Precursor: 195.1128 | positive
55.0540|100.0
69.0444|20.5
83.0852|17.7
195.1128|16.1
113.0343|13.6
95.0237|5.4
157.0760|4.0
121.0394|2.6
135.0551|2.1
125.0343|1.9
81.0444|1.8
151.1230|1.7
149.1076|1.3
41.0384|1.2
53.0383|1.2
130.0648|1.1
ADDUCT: [M+H]+
CANDIDATE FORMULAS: C10H14N2O2 (0.0 ppm), C5H15ClN6 (+4.4 ppm)
FORMULA: C10H14N2O2
SMILES: O=C(O)c1cn[nH]c1C1CCCCC1
NAME: 3-cyclohexyl-1H-pyrazole-4-carboxylic acid
INSTRUMENT: Orbitrap ID-X
COLLISION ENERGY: NCE 45%
